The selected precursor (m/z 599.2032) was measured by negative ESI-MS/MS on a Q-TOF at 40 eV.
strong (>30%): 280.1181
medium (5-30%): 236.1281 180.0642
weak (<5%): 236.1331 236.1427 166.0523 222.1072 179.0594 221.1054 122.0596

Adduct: [2M-H]-
Formula: C15H16N4OS
Smiles: Cc1cnc(C(C)(C)NC(=O)c2cccc3cn[nH]c23)s1
